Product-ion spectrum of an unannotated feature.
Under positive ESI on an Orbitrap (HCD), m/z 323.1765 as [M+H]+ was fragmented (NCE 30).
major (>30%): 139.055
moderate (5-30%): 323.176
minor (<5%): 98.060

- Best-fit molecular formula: C17H23FN2O3
- In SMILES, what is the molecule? COc1ccc(CN2CCOC(C(=O)N3CCCC3)C2)cc1F
